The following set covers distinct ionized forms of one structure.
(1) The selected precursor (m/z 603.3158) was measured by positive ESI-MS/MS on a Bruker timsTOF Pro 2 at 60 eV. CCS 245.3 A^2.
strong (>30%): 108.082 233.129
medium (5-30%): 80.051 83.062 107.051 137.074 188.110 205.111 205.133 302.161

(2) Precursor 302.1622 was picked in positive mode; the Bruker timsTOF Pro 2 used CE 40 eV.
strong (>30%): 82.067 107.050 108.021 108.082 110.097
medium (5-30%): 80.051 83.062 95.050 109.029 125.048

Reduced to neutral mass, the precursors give 301.1543 from 603.3158 as [2M+H]+, 301.1549 from 302.1622 as [M+H]+.
1. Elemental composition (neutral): C15H19N5O2
2. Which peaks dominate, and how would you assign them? from the [M+H]+ precursor, 110.097 C7H12N+, 109.029 C6H5O2+, 108.082 C7H10N+, 107.050 C7H7O+, 82.067 C5H8N+
3. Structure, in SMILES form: O=C(NC1CCNC12CCC2)c1ccc(Cn2ccnn2)o1
